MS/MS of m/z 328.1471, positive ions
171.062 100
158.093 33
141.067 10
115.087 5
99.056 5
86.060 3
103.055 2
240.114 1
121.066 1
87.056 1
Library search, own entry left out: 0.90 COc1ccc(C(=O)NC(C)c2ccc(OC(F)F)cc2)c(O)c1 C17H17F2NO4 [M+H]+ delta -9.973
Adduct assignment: [M+H]+
Formula: C15H19F2N3O3
Output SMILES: CC(NC(=O)N1CCNC(=O)CC1)c1ccc(OC(F)F)cc1
Instrument: Bruker timsTOF Pro 2
Collision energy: 20 eV
CCS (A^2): 171.6
